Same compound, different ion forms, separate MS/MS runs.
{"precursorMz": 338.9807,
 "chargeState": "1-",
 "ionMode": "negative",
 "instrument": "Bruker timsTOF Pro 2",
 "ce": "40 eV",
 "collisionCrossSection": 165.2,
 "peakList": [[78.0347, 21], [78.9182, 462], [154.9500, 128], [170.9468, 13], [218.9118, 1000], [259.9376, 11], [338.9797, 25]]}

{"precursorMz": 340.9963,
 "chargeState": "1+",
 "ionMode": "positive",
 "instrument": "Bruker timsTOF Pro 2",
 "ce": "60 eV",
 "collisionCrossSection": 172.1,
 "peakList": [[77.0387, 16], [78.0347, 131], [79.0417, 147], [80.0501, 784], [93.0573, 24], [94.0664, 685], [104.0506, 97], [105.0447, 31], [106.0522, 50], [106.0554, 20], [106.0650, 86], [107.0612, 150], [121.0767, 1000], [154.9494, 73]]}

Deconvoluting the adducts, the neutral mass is 339.9880 from 338.9807 as [M-H]-; 339.9890 from 340.9963 as [M+H]+.
FORMULA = C13H13BrN2O2S
FRAGMENTS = from the [M+H]+ precursor, 121.0767 C7H9N2+; 107.0612 C6H7N2+; 94.0664 C6H8N+; 80.0501 C5H6N+; 79.0417 C5H5N+
SMILES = N(C(C)c1ccncc1)S(=O)(=O)c1cccc(Br)c1
